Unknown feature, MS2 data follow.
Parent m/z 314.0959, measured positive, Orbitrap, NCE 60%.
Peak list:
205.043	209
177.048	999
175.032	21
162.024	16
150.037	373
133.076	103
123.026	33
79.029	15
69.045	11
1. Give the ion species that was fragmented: [M+H]+
2. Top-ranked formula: C16H15N3O2S
3. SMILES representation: c1(N)c(C(=O)Nc2cccc(O)c2)sc2nc(C)cc(C)c12
